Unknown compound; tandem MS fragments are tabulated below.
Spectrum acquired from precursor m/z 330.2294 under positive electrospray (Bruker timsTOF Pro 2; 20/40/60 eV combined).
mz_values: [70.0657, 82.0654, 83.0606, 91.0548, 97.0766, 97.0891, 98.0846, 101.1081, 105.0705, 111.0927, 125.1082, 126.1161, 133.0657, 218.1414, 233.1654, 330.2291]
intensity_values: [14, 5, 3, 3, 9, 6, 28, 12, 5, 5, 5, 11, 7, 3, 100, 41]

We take [M+H]+, so the intact neutral weighs 330.2294 - 1.0073 = 329.2221 Da.
10 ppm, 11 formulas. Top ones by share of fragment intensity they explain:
C18H27N5O +1.7 ppm, 100%
C15H28FN5O2 -1.8 ppm, 49%
C16H32N3O2P -3.3 ppm, 49%
C15H31N5OS -8.5 ppm, 49%
Formula C18H27N5O matches the most product ion signal (+1.7 ppm, 8 rings plus double bonds).
Formulas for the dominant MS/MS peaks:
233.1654 C14H21N2O+, loss of C4H7N3
126.1161 C7H14N2+, loss of C11H14N3O
101.1081 C5H13N2+, loss of C13H15N3O
98.0846 C5H10N2+, loss of C13H18N3O
70.0657 C4H8N+, loss of C14H20N4O
Fragment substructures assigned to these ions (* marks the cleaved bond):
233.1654 *CN1CCN(CCOc2cccc(C)c2)CC1
126.1161 *CCN1CCN(C*)CC1
Hence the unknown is Cc1cccc(OCCN2CCN(Cc3nnc(C)n3C)CC2)c1, corresponding to C18H27N5O.
